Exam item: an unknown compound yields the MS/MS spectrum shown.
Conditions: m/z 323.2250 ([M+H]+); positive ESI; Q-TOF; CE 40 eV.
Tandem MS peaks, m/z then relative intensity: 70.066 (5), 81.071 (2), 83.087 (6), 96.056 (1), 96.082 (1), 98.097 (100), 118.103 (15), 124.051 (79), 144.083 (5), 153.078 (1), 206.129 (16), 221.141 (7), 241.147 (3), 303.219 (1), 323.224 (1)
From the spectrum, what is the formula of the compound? C17H27FN4O. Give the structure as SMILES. Cc1cc(NC(=O)N2CCCC(C)(F)C2)nn1C1CCCCC1.
